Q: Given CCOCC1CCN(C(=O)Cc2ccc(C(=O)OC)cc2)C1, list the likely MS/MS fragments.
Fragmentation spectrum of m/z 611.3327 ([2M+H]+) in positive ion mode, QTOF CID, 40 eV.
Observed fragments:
30-100%: 306.170
5-30%: 102.094 / 114.092 / 130.122 / 290.171
